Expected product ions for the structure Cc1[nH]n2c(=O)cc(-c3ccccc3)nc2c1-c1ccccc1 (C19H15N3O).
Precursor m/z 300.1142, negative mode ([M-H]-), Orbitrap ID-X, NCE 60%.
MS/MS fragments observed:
117.035 (4), 130.066 (6), 142.066 (13), 155.062 (18), 170.061 (7), 198.068 (9), 257.086 (12), 259.088 (5), 273.104 (22), 284.084 (17, C18H10N3O-), 300.115 (100, C19H14N3O-)
